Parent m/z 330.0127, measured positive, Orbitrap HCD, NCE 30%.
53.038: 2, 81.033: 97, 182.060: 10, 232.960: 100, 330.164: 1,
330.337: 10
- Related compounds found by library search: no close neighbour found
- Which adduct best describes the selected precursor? [M+H]+
- Formula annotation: C16H12BrNO2
- Major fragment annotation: 232.960 C11H6BrO+; 182.060 C12H8NO+; 81.033 C5H5O+
- Structure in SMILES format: O=C(NCc1ccco1)c1cccc2c(Br)cccc12
